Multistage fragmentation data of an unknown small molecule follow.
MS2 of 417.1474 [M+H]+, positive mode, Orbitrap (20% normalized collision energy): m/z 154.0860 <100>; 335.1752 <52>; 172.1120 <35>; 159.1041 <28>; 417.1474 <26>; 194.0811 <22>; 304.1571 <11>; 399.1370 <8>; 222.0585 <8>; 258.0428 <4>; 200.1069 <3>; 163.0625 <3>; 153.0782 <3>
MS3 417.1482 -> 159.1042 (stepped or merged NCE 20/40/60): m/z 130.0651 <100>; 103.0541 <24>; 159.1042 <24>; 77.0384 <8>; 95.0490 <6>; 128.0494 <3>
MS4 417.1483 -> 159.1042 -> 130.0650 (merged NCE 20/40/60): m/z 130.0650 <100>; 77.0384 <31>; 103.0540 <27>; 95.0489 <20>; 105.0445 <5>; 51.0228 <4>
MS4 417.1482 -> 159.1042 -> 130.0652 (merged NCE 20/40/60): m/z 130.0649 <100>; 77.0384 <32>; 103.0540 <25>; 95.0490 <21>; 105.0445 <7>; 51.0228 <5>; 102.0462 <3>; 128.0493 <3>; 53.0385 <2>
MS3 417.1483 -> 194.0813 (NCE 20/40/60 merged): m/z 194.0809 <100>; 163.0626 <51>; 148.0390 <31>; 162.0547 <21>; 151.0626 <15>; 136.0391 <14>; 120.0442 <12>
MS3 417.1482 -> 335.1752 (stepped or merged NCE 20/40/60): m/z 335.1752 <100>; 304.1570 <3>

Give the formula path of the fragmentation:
C21H25N2O5S+ -(C10H12NO5S)-> C11H13N+ -(C2H5)-> C9H8N+
C21H25N2O5S+ -(C10H12NO5S)-> C11H13N+ -(C2H5)-> C9H8N+
C21H25N2O5S+ -(C11H13NO2S)-> C10H12NO3+
1. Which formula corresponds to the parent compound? C21H24N2O5S
2. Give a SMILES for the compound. CCCn1cc(S(=O)(=O)CC(=O)Nc2ccc(OC)cc2OC)c2ccccc21
